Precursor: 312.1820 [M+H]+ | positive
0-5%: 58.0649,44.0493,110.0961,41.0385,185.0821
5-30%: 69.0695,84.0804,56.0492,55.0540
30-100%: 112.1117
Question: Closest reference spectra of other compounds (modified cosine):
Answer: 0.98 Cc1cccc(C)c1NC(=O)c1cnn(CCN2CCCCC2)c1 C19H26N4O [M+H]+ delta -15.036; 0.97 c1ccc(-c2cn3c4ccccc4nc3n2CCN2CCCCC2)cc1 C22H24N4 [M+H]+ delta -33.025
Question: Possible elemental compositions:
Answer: C17H21N5O (+0.4 ppm), C13H26FNO6 (+1.0 ppm), C17H29NS2 (+1.9 ppm), C16H25NO5 (+4.7 ppm); 10 CHNOPSFCl formulas within 5 ppm
Question: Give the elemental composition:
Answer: C17H21N5O
Question: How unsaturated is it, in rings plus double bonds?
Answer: 10
Question: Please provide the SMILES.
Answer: Cc1nc(-c2nn(CCN3CCCCC3)c3ccccc23)no1
Question: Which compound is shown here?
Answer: 3-(5-METHYL-1,2,4-OXADIAZOL-3-YL)-1-[2-(PIPERIDIN-1-YL)ETHYL]-1H-INDAZOLE
Question: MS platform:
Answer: Orbitrap ID-X
Question: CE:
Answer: NCE 60%
